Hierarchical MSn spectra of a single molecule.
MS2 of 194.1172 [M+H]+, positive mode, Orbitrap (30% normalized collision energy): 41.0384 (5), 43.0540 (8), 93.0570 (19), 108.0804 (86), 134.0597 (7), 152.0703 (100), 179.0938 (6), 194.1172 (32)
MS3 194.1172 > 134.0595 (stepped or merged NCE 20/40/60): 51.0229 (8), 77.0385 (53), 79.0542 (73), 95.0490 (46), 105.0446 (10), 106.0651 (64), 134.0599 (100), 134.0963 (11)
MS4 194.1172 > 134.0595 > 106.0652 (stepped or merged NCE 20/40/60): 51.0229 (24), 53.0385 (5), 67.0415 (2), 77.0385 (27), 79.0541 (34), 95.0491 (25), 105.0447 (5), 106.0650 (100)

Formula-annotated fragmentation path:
C11H16NO2+ -(C3H8O)-> C8H8NO+ -(CO)-> C7H8N+
Elemental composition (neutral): C11H15NO2. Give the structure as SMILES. Cc1c(NC(C)C)cccc1C(=O)O.
